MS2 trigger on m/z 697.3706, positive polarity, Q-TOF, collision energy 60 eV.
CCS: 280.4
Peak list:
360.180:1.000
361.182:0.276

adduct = [2M+Na]+
formula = C19H23N5O
fragments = 360.180 C19H23N5NaO+
